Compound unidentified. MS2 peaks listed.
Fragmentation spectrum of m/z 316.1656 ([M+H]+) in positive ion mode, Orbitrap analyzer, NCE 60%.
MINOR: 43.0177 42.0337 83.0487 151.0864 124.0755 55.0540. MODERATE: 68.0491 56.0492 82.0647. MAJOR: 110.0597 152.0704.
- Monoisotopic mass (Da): 315.1583
- formula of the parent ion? C17H22N3O3+
- Assign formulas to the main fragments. 152.0704 C8H10NO2+, 110.0597 C6H8NO+, 82.0647 C5H8N+, 68.0491 C4H6N+, 56.0492 C3H6N+
- Which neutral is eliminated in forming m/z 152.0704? C9H12N2O
- What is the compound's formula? C17H21N3O3
- Which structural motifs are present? amide, pyridine
- Deduced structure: Cc1onc(C)c1CCC(=O)N1CC(Oc2ccnc(C)c2)C1
